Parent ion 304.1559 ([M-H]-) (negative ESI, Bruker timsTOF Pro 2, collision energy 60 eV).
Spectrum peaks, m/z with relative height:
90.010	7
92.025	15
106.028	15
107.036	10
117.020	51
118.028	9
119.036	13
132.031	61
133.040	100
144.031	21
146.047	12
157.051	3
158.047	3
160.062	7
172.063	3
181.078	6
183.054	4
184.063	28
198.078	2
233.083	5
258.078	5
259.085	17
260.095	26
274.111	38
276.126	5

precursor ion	C18H18N5-
formula	C18H19N5
groups	benzene ring, pyrrolidine, imidazole, pyrimidine
name	6-{8-phenyl-6-azaspiro[3.4]octan-6-yl}-7H-purine
smiles	c1ccc(C2CN(c3ncnc4nc[nH]c34)CC23CCC3)cc1
